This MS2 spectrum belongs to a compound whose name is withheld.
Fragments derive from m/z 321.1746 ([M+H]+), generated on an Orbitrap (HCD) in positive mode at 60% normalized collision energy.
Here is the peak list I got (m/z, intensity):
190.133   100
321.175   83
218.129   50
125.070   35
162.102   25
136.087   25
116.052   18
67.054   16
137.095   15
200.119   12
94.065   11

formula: C16H24N4OS
groups: amide, aniline nitrogen, thioether, piperidine, pyrimidine
smiles: c1(C)nc(C)cc(N2CCCC(C(=O)N3CCSCC3)C2)n1
